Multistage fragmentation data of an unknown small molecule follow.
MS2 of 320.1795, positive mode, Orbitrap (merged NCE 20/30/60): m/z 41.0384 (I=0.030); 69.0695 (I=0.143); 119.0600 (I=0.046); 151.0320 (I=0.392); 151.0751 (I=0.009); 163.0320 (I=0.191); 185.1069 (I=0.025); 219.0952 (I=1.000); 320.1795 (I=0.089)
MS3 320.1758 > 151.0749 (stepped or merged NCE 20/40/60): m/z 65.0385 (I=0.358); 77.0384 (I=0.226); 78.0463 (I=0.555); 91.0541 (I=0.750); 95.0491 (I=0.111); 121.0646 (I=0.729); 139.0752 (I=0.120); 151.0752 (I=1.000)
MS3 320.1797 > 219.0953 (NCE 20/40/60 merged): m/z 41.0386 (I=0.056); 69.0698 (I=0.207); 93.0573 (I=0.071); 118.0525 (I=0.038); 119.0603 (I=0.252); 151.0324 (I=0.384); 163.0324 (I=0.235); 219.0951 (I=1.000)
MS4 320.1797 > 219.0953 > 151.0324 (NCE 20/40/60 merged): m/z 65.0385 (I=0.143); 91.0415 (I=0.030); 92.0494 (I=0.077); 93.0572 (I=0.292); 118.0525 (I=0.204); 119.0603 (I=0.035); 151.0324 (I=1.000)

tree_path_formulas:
C17H26N3OS+ -(C5H11NO)-> C12H15N2S+ -(C5H8)-> C7H7N2S+
{"adduct": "[M+H]+", "formula": "C17H25N3OS", "smiles": "CCCCC(=O)NC(=S)Nc1ccccc1N1CCCCC1", "name": "N-pentanoyl-N'-[2-(1-piperidinyl)phenyl]thiourea"}
